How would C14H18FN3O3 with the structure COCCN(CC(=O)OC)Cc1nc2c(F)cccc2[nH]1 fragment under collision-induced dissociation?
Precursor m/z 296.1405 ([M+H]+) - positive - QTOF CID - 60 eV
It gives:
Product m/z, intensity [%]
70.065, 8
72.044, 22
72.080, 6
75.023, 10
84.044, 5
85.052, 8
87.068, 9
88.076, 12
95.029, 17
100.076, 18
102.034, 52
102.091, 47
122.040, 46
129.045, 38
132.103, 7
149.051, 100
Ion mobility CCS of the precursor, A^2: 162.1
